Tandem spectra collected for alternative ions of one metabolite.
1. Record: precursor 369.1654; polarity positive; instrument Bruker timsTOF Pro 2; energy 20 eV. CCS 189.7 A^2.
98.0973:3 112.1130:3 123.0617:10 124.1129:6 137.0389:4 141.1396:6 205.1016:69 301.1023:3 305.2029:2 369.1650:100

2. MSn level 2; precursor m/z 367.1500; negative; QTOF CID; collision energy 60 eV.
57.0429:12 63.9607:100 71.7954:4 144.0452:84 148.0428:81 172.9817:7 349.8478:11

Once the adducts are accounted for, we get 368.1581 from 369.1654 as [M+H]+; 368.1573 from 367.1500 as [M-H]-.
Formula: C18H25FN2O3S
What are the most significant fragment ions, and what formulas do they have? from the [M+H]+ precursor, 301.1023 C13H18FN2O3S+, 123.0617 C8H8F+, 98.0973 C6H12N+
Record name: N-cyclopentyl-1-[3-(2-fluorophenyl)butanoyl]azetidine-3-sulfonamide
Structure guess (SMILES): CC(CC(=O)N1CC(S(=O)(=O)NC2CCCC2)C1)c1ccccc1F
